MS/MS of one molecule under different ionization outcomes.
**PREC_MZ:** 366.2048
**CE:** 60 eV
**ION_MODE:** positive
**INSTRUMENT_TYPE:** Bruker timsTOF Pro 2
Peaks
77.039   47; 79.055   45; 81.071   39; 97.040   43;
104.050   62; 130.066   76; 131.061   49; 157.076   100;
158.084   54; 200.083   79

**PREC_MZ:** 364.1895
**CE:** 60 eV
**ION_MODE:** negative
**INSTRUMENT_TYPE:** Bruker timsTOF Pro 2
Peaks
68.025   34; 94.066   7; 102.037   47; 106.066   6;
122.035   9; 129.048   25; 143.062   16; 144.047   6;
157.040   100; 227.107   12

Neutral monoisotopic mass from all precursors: 365.1975 from 366.2048 as [M+H]+, 365.1968 from 364.1895 as [M-H]-.
FORMULA: C19H23N7O
FRAGMENTS: from the [M-H]- precursor, 143.062 C9H7N2-, 122.035 C5H4N3O-, 106.066 C7H8N-, 94.066 C6H8N-, 68.025 C2H2N3-
SMILES: Cc1nn(-c2ccccc2)cc1NC(=O)N1CCCC(Cn2ccnn2)C1
